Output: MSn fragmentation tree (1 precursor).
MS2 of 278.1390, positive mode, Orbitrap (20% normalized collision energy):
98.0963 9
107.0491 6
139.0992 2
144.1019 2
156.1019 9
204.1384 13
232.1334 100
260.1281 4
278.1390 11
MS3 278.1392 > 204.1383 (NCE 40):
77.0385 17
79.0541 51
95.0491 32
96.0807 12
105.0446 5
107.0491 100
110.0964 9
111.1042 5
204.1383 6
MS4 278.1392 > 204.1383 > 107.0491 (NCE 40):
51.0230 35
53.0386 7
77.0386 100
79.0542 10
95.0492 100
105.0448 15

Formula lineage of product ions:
C15H20NO4+ -(C2H2O3)-> C13H18NO+ -(C6H11N)-> C7H7O+
- Which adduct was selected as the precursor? [M+H]+
- Provide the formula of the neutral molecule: C15H19NO4
- Candidate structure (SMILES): c1ccccc1OCC(=O)N1CCCC(C)C1C(=O)O
- Annotated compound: 3-methyl-1-(2-phenoxyacetyl)piperidine-2-carboxylic acid
